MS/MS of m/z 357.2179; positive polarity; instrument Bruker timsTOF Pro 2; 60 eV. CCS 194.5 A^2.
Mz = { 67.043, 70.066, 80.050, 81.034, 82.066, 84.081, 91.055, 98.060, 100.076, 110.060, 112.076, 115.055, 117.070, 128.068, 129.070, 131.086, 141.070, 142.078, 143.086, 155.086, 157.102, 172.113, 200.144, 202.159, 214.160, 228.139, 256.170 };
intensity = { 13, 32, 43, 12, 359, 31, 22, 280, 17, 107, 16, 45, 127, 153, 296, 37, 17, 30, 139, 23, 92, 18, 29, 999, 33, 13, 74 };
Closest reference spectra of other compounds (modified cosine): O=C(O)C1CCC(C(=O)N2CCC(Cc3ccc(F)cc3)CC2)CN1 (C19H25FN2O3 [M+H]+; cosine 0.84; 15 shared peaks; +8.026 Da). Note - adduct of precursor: [M+H]+. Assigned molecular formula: C21H28N2O3. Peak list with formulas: 202.159 C14H20N+; 157.102 C12H13+; 143.086 C11H11+; 129.070 C10H9+; 117.070 C9H9+; 110.060 C6H8NO+; 98.060 C5H8NO+; 82.066 C5H8N+. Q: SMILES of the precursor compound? O=C(O)C1CCC(C(=O)N2CCC3(CCc4ccccc4C3)CC2)CN1.
